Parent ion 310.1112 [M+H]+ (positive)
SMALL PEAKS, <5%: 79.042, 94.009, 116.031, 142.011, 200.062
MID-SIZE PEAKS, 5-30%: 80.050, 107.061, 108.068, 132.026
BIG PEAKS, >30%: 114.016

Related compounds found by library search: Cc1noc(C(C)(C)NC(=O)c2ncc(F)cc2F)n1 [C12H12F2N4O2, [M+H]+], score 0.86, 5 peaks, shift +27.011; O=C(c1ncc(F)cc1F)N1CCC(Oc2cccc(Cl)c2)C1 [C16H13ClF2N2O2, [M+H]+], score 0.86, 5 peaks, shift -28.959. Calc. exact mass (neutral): 309.1037. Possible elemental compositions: C13H13F2N5O2 (+0.6 ppm), C15H19NO4S (+1.4 ppm), C8H16F5N5S (-2.4 ppm), C8H14ClF2N9 (+3.4 ppm), C13H22ClFNO2P (-6.9 ppm); 42 CHNOPSFCl formulas within 10 ppm. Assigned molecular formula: C13H13F2N5O2. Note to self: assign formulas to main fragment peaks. 114.016 C5H2F2N+, 107.061 C6H7N2+, 94.009 C5HFN+, 80.050 C5H6N+. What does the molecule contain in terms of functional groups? amide, methoxy, pyridine, pyrrolidine, aryl fluoride. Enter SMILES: COC1CN(C(=O)c2ncc(F)cc2F)CC1c1c[nH]nn1. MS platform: Bruker timsTOF Pro 2. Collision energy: 60 eV. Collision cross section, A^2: 163.2.
